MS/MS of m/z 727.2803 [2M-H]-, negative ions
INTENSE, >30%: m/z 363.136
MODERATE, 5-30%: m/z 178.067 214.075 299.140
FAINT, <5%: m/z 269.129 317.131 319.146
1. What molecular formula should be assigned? C18H21FN2O5
2. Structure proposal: O=C(O)CN(C(=O)c1cc(N2CCCC2=O)ccc1F)C1CCOCC1
3. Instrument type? Bruker timsTOF Pro 2
4. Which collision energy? 20/40/60 eV combined
5. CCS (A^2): 259.9
